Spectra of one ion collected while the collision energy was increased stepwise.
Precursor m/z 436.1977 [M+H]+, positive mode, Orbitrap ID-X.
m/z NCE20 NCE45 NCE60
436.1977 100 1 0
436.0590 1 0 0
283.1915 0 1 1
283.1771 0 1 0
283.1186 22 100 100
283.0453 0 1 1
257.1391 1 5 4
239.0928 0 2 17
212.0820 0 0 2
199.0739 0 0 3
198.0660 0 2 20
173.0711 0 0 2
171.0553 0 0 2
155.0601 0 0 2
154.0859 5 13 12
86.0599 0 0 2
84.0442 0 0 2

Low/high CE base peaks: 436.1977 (C23H26N5O4+) / 283.1186 (C15H15N4O2+).
fragments: 283.1186 C15H15N4O2+, 239.0928 C13H11N4O+, 198.0660 C11H8N3O+, 154.0859 C8H12NO2+
formula: C23H25N5O4
smiles: COc1cc(NC(=O)Nc2cccc(-c3ccc(N4CCOCC4)nn3)c2)cc(OC)c1
name: 3-(3,5-DIMETHOXYPHENYL)-1-{3-[6-(MORPHOLIN-4-YL)PYRIDAZIN-3-YL]PHENYL}UREA
